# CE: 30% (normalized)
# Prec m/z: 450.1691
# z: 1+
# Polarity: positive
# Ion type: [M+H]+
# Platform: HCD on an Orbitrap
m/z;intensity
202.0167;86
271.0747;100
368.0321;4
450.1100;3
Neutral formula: C21H27N3O6S. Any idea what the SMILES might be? CCOc1ccc(N(C)C(=O)C2CCCN2S(=O)(=O)c2cc(C(=O)OC)n(C)c2)cc1. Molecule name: METHYL 4-({2-[(4-ETHOXYPHENYL)(METHYL)CARBAMOYL]PYRROLIDIN-1-YL}SULFONYL)-1-METHYL-1H-PYRROLE-2-CARBOXYLATE.
